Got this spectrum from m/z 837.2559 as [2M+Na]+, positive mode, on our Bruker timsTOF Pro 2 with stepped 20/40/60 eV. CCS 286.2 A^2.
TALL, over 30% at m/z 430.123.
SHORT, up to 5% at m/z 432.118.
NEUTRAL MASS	407.1337
FORMULA	C19H25N3O3S2
PRECURSOR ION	C38H50N6NaO6S4+
FRAGMENTS	430.123 C19H25N3NaO3S2+
